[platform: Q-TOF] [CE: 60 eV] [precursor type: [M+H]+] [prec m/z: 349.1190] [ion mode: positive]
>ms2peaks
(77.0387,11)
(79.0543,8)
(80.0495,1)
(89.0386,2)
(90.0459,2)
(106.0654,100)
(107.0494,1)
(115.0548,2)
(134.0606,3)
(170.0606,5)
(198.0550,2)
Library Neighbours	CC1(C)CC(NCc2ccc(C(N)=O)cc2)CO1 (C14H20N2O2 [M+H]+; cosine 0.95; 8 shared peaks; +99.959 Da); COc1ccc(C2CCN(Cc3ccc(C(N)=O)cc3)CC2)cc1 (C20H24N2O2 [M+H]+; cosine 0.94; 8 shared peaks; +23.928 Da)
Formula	C20H16N2O4
Groups	ester; amide; benzene ring; pyridine
Smiles	NC(=O)c1ccc(COC(=O)c2cccnc2Oc2ccccc2)cc1
